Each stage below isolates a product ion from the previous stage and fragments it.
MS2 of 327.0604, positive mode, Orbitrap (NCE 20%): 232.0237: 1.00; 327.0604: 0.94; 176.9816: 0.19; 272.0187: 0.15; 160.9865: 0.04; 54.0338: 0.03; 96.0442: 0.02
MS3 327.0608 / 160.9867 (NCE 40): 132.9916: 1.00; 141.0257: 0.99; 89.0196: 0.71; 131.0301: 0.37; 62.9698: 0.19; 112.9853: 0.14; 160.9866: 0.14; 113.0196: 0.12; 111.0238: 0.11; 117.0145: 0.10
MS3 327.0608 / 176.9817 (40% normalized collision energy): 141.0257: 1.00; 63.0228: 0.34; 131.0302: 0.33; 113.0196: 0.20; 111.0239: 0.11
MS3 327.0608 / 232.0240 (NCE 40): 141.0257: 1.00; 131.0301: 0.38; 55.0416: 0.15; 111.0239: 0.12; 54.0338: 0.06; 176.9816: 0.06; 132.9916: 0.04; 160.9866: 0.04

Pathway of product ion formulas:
C14H13F2N2O3S+, minus C8H10N2O2 gives C6H3F2OS+
C14H13F2N2O3S+, minus C8H10N2O gives C6H3F2O2S+
C14H13F2N2O3S+, minus C5H5NO gives C9H8F2NO2S+
- Ionization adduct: [M+H]+
- Composition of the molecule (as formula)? C14H12F2N2O3S
- Structure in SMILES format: O=S(=O)(c1cc(F)cc(F)c1)N1CC(Oc2ccncc2)C1
